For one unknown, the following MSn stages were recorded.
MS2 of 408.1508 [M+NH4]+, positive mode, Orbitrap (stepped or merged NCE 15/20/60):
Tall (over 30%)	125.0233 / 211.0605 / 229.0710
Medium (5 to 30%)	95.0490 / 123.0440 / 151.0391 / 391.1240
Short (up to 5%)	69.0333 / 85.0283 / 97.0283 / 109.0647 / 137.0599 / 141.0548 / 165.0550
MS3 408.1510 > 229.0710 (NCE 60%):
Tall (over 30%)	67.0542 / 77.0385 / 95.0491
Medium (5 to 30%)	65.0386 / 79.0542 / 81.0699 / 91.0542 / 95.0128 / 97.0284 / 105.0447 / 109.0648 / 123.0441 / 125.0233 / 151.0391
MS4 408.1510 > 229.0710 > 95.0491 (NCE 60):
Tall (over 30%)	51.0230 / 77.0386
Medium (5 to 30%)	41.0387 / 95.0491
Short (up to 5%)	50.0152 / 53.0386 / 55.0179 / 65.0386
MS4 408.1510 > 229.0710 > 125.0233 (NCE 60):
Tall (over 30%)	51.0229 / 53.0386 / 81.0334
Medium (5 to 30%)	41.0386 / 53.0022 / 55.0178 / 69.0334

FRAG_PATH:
C16H26NO11+ -(C6H13NO5)-> C10H13O6+ -(C4H6O5)-> C6H7O+
C16H26NO11+ -(C6H13NO5)-> C10H13O6+ -(C4H8O3)-> C6H5O3+
Q: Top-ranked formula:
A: C16H22O11
Q: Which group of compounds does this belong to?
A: Organic oxygen compounds / Organooxygen compounds
Q: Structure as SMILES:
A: CC1OC(=O)CC2C(C(=O)O)=COC(OC3OC(CO)C(O)C(O)C3O)C12
Q: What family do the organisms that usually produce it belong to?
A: Oleaceae
